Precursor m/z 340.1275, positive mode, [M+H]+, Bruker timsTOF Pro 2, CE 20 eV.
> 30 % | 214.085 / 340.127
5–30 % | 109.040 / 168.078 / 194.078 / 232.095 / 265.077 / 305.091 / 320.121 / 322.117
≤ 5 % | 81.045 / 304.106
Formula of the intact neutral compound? C16H16F3N3O2. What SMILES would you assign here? O=C(Cc1ccn[nH]1)N1CC(O)CC1c1ccccc1C(F)(F)F. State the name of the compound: 1-{4-hydroxy-2-[2-(trifluoromethyl)phenyl]pyrrolidin-1-yl}-2-(1H-pyrazol-5-yl)ethan-1-one.
